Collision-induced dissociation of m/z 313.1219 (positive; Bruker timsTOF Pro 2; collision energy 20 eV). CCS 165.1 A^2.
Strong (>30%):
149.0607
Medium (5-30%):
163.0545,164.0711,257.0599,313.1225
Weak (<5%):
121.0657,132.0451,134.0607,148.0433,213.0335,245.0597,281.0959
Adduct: [M+H]+
Neutral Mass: 312.1144
Fragments: 257.0599 C10H13N2O4S+, 164.0711 C9H10NO2+, 149.0607 C9H9O2+
Formula: C14H20N2O4S
Rdbe: 6
Groups: ester; methoxy; sulfonamide; benzene ring; pyrrolidine
Smiles: c1cc(CNS(=O)(=O)N2CCCC2C)ccc1C(=O)OC
